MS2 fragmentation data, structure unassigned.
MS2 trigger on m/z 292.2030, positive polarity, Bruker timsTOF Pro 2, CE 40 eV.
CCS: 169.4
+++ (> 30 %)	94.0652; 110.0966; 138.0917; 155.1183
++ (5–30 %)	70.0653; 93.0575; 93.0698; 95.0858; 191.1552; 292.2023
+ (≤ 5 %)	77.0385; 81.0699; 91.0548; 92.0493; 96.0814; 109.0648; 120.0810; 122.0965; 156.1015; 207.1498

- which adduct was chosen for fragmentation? [M+H]+
- Monoisotopic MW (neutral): 291.1947
- Assign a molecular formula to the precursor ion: C16H26N3O2+
- Fragment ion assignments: 191.1552 C12H19N2+; 155.1183 C8H15N2O+; 138.0917 C8H12NO+; 110.0966 C7H12N+; 95.0858 C7H11+; 94.0652 C6H8N+; 93.0698 C7H9+; 70.0653 C4H8N+
- Which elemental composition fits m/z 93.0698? C7H9+
- If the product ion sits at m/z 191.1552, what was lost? C4H7NO2
- Anything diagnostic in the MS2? 70.0653 = pyrrolinium (proline/pyrrolidine immonium)
- MolecularFormula: C16H25N3O2
- How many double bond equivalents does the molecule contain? 6
- Which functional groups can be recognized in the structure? amide; secondary amine; piperidine; pyrrolidine
- Predicted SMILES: C12CCC(NC1)C(C(=O)N1CCCC1C(=O)NC1CC1)C2
